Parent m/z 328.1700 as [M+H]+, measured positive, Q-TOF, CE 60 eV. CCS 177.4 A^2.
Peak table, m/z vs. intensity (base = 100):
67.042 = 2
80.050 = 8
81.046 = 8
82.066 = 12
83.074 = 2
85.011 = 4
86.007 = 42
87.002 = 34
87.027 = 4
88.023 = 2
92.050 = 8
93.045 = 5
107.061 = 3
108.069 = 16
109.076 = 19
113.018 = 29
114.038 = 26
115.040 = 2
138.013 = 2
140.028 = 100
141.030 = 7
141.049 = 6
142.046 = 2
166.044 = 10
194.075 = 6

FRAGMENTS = 140.028 C5H6N3S+, 113.018 C4H5N2S+, 87.002 C2H3N2S+
FORMULA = C15H25N3O3S
RDBE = 5
GROUPS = methoxy, piperidine
SMILES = COCCc1nsc(N2CCC(OCC3CCCO3)CC2)n1
NAME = 1-[3-(2-methoxyethyl)-1,2,4-thiadiazol-5-yl]-4-[(oxolan-2-yl)methoxy]piperidine
